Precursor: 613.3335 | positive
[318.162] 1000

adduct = [2M+Na]+
formula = C15H25N3OS
precursor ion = C30H50N6NaO2S2+
instrument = Bruker timsTOF Pro 2
collision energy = 20 eV
ccs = 240.7
